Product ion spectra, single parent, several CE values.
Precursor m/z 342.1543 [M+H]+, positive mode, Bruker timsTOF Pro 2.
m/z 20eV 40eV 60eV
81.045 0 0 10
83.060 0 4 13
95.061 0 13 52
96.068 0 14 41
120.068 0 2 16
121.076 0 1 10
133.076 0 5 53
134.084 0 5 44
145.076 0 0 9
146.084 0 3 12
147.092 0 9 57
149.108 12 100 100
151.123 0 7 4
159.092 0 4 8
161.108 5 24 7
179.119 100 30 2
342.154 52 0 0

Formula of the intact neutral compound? C15H18F3N5O. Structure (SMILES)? Cn1ccnc1C(Nc1nccc(C(F)(F)F)n1)C1CCOCC1. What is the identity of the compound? N-[(1-methyl-1H-imidazol-2-yl)(oxan-4-yl)methyl]-4-(trifluoromethyl)pyrimidin-2-amine.
